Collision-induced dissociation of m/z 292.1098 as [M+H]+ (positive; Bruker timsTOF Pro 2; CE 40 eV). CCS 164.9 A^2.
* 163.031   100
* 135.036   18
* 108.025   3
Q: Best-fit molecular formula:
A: C14H14FN3O3
Q: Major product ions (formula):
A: 163.031 C8H4FN2O+, 135.036 C7H4FN2+
Q: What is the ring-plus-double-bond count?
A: 9
Q: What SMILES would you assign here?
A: O=C(NCC1(C(=O)OC)CC1)c1ccc2[nH]cnc2c1F
